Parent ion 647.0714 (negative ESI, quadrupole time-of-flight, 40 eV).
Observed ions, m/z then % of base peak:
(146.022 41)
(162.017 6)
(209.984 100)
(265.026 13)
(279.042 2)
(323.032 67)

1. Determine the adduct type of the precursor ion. [2M-H]-
2. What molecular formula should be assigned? C11H11F3N2O4S
3. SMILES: C(C=C)N(CC(=O)O)S(=O)(=O)c1cccnc1C(F)(F)F
